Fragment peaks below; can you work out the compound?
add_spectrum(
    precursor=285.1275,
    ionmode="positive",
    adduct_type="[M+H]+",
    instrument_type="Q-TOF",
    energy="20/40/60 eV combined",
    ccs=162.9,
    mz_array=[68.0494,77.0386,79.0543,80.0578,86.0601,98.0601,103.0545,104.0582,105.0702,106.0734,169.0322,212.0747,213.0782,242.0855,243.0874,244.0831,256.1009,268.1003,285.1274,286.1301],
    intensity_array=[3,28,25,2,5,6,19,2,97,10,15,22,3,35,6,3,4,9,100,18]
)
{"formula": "C13H20N2O3S", "groups": "primary amine, sulfonamide, benzene ring, morpholine", "smiles": "Cc1ccc(S(=O)(=O)N2CCOC(CN)C2)c(C)c1", "name": "1-[4-(2,4-dimethylbenzenesulfonyl)morpholin-2-yl]methanamine"}
